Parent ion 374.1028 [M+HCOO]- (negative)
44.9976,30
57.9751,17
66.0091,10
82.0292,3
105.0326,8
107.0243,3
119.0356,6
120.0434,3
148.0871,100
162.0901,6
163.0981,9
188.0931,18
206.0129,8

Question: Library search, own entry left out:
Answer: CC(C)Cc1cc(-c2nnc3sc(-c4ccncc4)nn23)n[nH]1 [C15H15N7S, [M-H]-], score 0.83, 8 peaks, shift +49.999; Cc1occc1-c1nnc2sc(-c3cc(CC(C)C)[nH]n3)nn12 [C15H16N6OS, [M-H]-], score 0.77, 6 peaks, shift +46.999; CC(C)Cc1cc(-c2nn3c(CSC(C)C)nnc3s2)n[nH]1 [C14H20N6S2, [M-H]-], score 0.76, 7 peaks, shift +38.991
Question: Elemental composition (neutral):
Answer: C14H15N7OS
Question: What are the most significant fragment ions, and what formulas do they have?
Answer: 206.0129 C7H4N5OS-, 82.0292 C4H4NO-
Question: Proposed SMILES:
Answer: Cc1cc(-c2nn3c(-c4cc(CC(C)C)[nH]n4)nnc3s2)no1
Question: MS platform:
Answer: Orbitrap ID-X
Question: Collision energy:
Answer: 60% (normalized)
